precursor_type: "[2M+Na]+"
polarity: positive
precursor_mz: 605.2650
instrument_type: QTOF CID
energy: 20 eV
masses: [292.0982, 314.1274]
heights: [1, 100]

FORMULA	C18H17N3O
FRAGMENTS	314.1274 C18H17N3NaO+
